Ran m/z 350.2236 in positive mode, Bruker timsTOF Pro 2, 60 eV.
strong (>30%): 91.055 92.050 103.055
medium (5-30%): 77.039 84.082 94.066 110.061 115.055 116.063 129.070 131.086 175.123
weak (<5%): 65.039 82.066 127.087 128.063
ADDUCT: [M+H]+
PRECURSOR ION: C22H28N3O+
FORMULA: C22H27N3O
SMILES: O=C(NC1(c2ccccc2)CCC1)C1CCCN(Cc2cccnc2)C1
